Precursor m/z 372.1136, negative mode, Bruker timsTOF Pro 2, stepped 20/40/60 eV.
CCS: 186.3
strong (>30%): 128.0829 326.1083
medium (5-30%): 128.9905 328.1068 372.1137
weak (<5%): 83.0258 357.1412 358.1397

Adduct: [M+HCOO]-
Neutral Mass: 327.1150
Formula: C15H19ClFN3O2
Fragments: 326.1083 C15H18ClFN3O2-, 128.9905 C6H3ClF-, 128.0829 C5H10N3O-
Rdbe: 7
Groups: secondary amine, urea, benzene ring, pyrrolidine, aryl fluoride, aryl chloride
Smiles: O=C(NC1CCNC1)NC1CCOC1c1ccc(Cl)c(F)c1
